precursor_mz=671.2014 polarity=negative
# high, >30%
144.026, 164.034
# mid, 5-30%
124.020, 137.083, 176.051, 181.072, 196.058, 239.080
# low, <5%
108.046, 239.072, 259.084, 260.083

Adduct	[2M-H]-
Formula	C12H15F3N4O4
Fragments	137.083 C6H9N4-
Smiles	COC(CC(=O)N1Cc2nnc(C)n2CC1C(=O)O)C(F)(F)F
Instrument	Bruker timsTOF Pro 2
Collision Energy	60 eV
Ccs	238.6
